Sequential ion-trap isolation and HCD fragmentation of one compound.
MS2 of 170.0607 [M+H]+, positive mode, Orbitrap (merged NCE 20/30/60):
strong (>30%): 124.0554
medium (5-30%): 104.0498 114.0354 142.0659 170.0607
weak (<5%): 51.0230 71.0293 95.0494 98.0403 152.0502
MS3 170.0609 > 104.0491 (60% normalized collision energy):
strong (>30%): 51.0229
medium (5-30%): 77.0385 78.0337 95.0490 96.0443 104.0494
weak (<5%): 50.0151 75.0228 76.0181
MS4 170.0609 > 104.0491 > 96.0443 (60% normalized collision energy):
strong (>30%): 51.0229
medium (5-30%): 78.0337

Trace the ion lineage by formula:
C8H9FNO2+ -(CH3FO2)-> C7H6N+
Formula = C8H8FNO2
Smiles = CC(C(=O)O)c1ncccc1F
